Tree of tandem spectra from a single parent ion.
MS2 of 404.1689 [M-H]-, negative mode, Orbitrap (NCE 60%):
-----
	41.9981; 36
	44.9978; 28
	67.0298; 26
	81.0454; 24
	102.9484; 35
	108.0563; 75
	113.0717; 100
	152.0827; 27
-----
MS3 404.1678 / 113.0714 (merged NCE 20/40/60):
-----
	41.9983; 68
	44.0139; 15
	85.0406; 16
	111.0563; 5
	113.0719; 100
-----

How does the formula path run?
C17H22N7O5-, minus C12H13N5O4 gives C5H9N2O-
{"formula": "C17H23N7O5", "smiles": "CN1C(=O)CC(C(=O)NC(Cc2cnc[nH]2)C(=O)N2CCCC2C(N)=O)NC1=O", "name": "Taltirelin"}
